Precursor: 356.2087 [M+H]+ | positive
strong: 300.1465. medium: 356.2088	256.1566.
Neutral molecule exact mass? 355.2008. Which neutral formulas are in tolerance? C19H25N5O2 (+1.7 ppm), C11H29N7O4S (+3.5 ppm), C15H33NO6S (-4.0 ppm), C12H30N5O5P (+8.4 ppm), C11H26FN7O5 (+9.8 ppm); 34 CHNOPSFCl formulas within 10 ppm. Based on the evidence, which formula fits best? C19H25N5O2. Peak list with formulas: 300.1465 C15H18N5O2+, 256.1566 C14H18N5+. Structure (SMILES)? Cc1cc(N2CCN(C(=O)OC(C)(C)C)CC2)nc(-c2ccncc2)n1. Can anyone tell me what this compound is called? tert-butyl 4-[6-methyl-2-(pyridin-4-yl)pyrimidin-4-yl]piperazine-1-carboxylate. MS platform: Bruker timsTOF Pro 2. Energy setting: 20 eV. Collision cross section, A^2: 199.0.
